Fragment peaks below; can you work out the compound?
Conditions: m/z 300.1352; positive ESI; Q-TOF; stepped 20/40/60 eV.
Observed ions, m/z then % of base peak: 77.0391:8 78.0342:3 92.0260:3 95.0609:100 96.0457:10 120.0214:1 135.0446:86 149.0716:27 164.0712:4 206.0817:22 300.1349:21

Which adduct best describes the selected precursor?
[M+H]+
Empirical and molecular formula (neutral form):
C16H17N3O3
SMILES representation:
COc1ccccc1C(=O)NCCC(=O)Nc1ccncc1
Which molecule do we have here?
3-[(2-methoxyphenyl)formamido]-N-(pyridin-4-yl)propanamide
